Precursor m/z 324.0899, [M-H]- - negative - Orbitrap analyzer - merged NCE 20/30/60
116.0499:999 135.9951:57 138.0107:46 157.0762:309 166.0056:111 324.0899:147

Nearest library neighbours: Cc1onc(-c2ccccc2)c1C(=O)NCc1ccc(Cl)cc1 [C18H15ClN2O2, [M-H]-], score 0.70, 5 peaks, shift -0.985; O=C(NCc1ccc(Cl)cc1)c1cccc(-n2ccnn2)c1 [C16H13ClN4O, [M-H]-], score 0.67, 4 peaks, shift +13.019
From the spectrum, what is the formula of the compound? C18H16ClN3O
Which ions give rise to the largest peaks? 166.0056 C8H5ClNO-, 157.0762 C10H9N2-, 138.0107 C7H5ClN-, 116.0499 C8H6N-
Anyone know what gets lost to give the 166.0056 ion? C10H10N2
Functional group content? amide; benzene ring; pyrazole; aryl chloride
Canonical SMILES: Cc1cc(C(=O)NCc2ccc(Cl)cc2)n(-c2ccccc2)n1
Give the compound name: N-[(4-CHLOROPHENYL)METHYL]-3-METHYL-1-PHENYL-1H-PYRAZOLE-5-CARBOXAMIDE
